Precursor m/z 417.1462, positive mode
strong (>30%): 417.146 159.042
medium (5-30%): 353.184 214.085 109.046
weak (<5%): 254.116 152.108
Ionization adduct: [M+H]+. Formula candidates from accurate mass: C19H23F3N2O3S (+1.9 ppm), C14H19ClF2N10O (-2.6 ppm), C24H21ClN4O (-3.5 ppm), C15H23F3N2O8 (-4.1 ppm); 191 CHNOPSFCl formulas within 10 ppm. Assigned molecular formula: C19H23F3N2O3S. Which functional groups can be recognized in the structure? lactam, sulfonamide, benzene ring, piperidine, trifluoromethyl. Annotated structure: c1ccc(CS(=O)(=O)N2CCC3C(CCC(=O)N3C3CC3)C2)cc1C(F)(F)F. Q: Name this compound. 1-cyclopropyl-6-{[3-(trifluoromethyl)phenyl]methanesulfonyl}-decahydro-1,6-naphthyridin-2-one. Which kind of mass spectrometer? Bruker timsTOF Pro 2. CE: stepped 20/40/60 eV. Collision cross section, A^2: 191.2.
